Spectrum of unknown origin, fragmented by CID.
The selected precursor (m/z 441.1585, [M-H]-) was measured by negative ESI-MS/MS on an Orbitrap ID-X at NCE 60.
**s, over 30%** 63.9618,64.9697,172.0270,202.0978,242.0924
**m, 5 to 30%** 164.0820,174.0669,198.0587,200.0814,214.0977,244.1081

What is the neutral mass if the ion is [M-H]-? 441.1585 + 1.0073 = 442.1658 Da.
Filtering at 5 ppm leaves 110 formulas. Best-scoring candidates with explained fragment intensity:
C15H23FN10O3S -0.4 ppm, 100%
C11H27F4N8O2PS +1.4 ppm, 82%
C16H27N8O3PS -1.5 ppm, 100%
C22H26N4O4S -3.8 ppm, 100%
Result: C22H26N4O4S (-3.8 ppm, RDBE 12). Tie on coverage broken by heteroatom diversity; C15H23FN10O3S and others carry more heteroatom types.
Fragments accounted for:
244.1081 C13H14N3O2-, loss of C9H11NO2S
242.0924 C13H12N3O2-, loss of C9H13NO2S
214.0977 C12H12N3O-, loss of C10H13NO3S
202.0978 C11H12N3O-, loss of C11H13NO3S
200.0814 C11H10N3O-, loss of C11H15NO3S
198.0587 C9H12NO2S-, loss of C13H13N3O2
164.0820 C8H10N3O-, loss of C14H15NO3S
64.9697 HO2S-, loss of C22H24N4O2
63.9618 O2S-, loss of C22H25N4O2
Structure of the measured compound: 2-METHYL-N-(3-PHENYLPROPYL)-5-[4-(PYRROLIDINE-1-CARBONYL)-1H-PYRAZOL-5-YL]FURAN-3-SULFONAMIDE, C22H26N4O4S, Cc1oc(-c2[nH]ncc2C(=O)N2CCCC2)cc1S(=O)(=O)NCCCc1ccccc1.
